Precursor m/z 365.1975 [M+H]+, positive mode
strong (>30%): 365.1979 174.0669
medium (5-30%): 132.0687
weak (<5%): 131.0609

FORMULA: C21H24N4O2
PRECURSOR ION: C21H25N4O2+
GROUPS: urea, benzene ring, pyridine, morpholine, imidazole
NAME: N-({imidazo[1,2-a]pyridin-7-yl}methyl)-2-(2-phenylethyl)morpholine-4-carboxamide
SMILES: O=C(NCc1ccn2ccnc2c1)N1CCOC(CCc2ccccc2)C1
INSTRUMENT: Bruker timsTOF Pro 2
COLLISION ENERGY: 20/40/60 eV combined
CCS: 182.7
